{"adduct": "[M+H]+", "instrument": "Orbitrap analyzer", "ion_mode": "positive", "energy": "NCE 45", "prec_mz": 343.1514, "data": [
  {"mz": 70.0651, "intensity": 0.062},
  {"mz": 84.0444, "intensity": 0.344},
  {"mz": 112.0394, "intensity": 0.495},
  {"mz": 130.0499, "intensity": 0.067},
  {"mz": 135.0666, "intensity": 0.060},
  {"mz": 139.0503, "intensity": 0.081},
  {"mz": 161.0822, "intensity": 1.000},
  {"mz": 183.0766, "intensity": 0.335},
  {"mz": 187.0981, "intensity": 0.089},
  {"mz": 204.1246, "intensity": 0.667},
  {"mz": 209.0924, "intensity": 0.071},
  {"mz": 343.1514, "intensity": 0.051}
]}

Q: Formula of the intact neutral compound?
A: C16H18N6O3
Q: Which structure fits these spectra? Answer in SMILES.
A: O=C(CN1C(=O)CCC1=O)N1CCN(c2ncnc3[nH]ccc23)CC1
